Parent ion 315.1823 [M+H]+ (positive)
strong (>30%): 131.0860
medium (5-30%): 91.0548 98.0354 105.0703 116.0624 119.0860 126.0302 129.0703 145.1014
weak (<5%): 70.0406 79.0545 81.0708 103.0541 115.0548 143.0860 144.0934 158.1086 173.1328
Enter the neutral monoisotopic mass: 314.1743. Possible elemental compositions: C9H24ClFN8O (+1.5 ppm), C17H22N4O2 (+2.4 ppm), C12H22F4N4O (+6.5 ppm); 28 CHNOPSFCl formulas within 10 ppm. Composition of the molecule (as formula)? C17H22N4O2. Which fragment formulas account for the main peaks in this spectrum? 131.0860 C10H11+; 105.0703 C8H9+; 98.0354 C3H4N3O+. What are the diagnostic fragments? 91.0548 = benzyl/tropylium. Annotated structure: N1(C(=O)Cn2cn[nH]c2=O)CCC(c2ccc(C)cc2)C1CC. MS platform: Bruker timsTOF Pro 2. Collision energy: 40 eV. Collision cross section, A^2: 179.4.
